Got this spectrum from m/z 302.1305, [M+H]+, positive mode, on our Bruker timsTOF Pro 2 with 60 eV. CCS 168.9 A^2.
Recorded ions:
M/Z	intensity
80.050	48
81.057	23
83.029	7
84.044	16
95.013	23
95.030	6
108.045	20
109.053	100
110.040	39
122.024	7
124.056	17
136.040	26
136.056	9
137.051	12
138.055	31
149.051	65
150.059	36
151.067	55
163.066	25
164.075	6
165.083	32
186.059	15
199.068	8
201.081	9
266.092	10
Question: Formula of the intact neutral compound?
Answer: C16H16FN3O2
Question: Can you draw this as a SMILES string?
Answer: CN1CCN(C(=O)c2ccc(=O)n(C)c2)c2cc(F)ccc21
Question: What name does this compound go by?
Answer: 5-(7-fluoro-4-methyl-1,2,3,4-tetrahydroquinoxaline-1-carbonyl)-1-methyl-1,2-dihydropyridin-2-one
